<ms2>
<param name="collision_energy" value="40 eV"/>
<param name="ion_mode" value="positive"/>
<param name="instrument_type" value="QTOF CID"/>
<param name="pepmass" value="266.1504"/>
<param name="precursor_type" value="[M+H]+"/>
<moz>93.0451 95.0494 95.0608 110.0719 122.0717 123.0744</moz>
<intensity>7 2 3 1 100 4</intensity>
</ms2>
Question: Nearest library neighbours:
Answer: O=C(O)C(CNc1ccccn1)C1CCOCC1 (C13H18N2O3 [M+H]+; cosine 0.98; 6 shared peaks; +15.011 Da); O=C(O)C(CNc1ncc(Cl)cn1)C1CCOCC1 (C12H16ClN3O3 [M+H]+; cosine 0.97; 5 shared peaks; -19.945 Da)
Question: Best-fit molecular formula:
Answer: C13H19N3O3
Question: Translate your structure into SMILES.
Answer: O1CCC(C(CNc2ncc(C)cn2)C(=O)O)CC1
